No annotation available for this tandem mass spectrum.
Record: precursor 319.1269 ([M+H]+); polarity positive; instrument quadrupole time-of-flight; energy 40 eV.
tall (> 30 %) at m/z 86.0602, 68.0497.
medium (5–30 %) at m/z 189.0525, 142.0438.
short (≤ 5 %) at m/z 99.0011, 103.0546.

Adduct [M+H]+ -> M = 319.1269 - 1.0073 = 318.1196 Da
Of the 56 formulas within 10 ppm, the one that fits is C14H17F3N2O3 (+1.6 ppm, RDBE 6).
Peak-by-peak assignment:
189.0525 C9H8F3O+, loss of C5H10N2O2
103.0546 C8H7+, loss of C6H11F3N2O3
86.0602 C4H8NO+, loss of C10H10F3NO2
68.0497 C4H6N+, loss of C10H12F3NO3
Thus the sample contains 4-hydroxy-N-{2-[4-(trifluoromethoxy)phenyl]ethyl}pyrrolidine-2-carboxamide (C14H17F3N2O3), drawn as O=C(NCCc1ccc(OC(F)(F)F)cc1)C1CC(O)CN1.
Note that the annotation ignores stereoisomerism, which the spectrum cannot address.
